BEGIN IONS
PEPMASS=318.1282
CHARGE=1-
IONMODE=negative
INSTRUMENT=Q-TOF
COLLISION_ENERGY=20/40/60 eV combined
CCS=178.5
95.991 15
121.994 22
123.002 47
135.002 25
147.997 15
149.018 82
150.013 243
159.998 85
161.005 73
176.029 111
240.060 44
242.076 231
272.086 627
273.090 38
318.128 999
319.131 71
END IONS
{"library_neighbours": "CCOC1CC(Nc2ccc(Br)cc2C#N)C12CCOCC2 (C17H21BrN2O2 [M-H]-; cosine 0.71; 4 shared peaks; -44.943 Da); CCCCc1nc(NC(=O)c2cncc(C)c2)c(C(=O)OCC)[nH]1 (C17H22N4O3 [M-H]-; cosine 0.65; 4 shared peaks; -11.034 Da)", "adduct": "[M-H]-", "formula": "C16H21N3O2S", "neutral_losses": "C2H6O (ethanol) to 272.086", "rdbe": "8", "smiles": "CCOC1CC(Nc2ncnc3sccc23)C12CCOCC2", "name": "N-{3-ethoxy-7-oxaspiro[3.5]nonan-1-yl}thieno[2,3-d]pyrimidin-4-amine"}
